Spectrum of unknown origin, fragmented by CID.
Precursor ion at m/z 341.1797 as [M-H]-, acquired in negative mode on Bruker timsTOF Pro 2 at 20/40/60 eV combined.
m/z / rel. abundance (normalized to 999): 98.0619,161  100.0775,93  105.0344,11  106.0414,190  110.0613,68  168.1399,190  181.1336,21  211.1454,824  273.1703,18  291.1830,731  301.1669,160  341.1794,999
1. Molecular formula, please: C16H24F2N4O2
2. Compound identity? N-{[1-(difluoromethyl)-1H-imidazol-2-yl]methyl}-1-(2,2-dimethylpropanoyl)piperidine-3-carboxamide
3. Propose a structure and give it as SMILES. C(NC(=O)C1CCCN(C(=O)C(C)(C)C)C1)c1nccn1C(F)F
